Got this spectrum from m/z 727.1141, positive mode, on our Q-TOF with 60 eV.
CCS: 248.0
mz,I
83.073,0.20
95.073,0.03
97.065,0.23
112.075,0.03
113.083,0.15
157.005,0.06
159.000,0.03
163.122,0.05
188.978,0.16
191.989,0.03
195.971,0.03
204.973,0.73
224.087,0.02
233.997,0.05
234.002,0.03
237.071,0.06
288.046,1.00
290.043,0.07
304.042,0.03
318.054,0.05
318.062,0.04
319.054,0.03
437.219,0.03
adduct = [2M+H]+
formula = C14H18ClNO6S
fragments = 288.046 C12H15ClNO3S+; 233.997 C8H9ClNO3S+; 113.083 C6H11NO+; 97.065 C6H9O+; 83.073 C5H9N+
groups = carboxylic acid, methoxy, sulfonamide, benzene ring, aryl chloride
smiles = COc1cc(Cl)ccc1S(=O)(=O)NCC1(C(=O)O)CCOCC1
